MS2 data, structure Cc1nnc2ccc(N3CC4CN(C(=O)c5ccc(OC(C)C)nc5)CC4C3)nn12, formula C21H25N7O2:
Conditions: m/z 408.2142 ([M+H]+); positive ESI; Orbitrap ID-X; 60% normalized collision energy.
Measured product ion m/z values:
122.023 100
135.066 23
245.151 71
366.166 26
